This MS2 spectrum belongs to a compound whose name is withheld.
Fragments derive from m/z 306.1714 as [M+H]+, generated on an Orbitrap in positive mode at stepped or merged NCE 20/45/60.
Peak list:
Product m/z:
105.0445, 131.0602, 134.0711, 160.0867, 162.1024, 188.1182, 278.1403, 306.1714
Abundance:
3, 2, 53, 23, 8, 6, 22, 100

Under [M+H]+, neutral M equals 306.1714 - 1.0073 = 305.1641 Da.
8 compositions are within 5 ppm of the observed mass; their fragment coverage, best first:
C18H19N5 +0.3 ppm, 100%
C15H20FN5O -3.5 ppm, 100%
C10H20F5N5 +0.8 ppm, 18%
C14H24FNO5 +0.9 ppm, 18%
C15H28FNS2 -2.0 ppm, 18%
Tied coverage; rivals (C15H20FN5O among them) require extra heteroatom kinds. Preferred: C18H19N5, +0.3 ppm, RDBE 12.
Main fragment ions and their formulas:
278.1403 C16H16N5+, loss of ethylene (C2H4)
188.1182 C11H14N3+, loss of C7H6N2
162.1024 C9H12N3+, loss of C9H8N2
160.0867 C9H10N3+, loss of C9H10N2
134.0711 C7H8N3+, loss of C11H12N2
Annotation: c1ccc2c(c1)ncn2C1CN(c2cc(C3CCC3)ncn2)C1, C18H19N5
